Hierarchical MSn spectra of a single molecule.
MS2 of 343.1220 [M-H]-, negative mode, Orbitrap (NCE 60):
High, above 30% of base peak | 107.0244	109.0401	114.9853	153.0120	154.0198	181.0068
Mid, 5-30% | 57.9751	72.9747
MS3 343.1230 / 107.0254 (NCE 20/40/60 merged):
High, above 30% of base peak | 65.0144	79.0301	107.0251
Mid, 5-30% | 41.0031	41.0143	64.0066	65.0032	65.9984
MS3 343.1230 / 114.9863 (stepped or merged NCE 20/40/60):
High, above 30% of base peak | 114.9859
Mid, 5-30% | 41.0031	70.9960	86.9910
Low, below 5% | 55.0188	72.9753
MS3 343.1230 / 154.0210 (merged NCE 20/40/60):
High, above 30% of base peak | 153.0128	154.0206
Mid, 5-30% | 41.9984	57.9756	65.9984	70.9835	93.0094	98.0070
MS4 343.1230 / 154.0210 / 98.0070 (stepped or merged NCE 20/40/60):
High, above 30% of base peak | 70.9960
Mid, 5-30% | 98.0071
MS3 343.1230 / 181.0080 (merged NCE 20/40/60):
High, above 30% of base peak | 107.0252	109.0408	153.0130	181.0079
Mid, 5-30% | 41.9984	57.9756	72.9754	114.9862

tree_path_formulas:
C17H19N4O2S-, minus C12H16N2OS gives C5H3N2O-
C17H19N4O2S-, minus C11H13N2O gives C6H6N2OS-, minus C2H2NO gives C4H4NS-
C17H19N4O2S-, minus C10H14N2 gives C7H5N2O2S-
- Predicted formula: C17H20N4O2S
- Any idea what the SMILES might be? n1c(SCC(=O)N2CCN(c3ccccc3)CC2)[nH]c(C)cc1=O
